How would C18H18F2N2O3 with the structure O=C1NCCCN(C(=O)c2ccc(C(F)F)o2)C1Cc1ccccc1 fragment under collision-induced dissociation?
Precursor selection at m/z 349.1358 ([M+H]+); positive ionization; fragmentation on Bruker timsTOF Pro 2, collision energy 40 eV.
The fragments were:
abundant, >30% at m/z 145.0102; 202.0684.
less abundant, 5-30% at m/z 105.0703; 174.0369.
low abundance, <5% at m/z 134.0973.
CCS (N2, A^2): 175.9
